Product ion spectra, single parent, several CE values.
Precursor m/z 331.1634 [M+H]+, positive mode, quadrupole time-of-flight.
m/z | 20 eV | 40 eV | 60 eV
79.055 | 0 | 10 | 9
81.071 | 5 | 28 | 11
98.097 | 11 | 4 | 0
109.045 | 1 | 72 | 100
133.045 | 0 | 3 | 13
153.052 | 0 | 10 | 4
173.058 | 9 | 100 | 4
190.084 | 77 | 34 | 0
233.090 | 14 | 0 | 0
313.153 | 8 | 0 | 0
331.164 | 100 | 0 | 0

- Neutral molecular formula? C16H21F3N2O2
- Name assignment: 3-(4-hydroxycyclohexyl)-1-(1,1,1-trifluoro-3-phenylpropan-2-yl)urea
- What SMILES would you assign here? O=C(NC1CCC(O)CC1)NC(Cc1ccccc1)C(F)(F)F
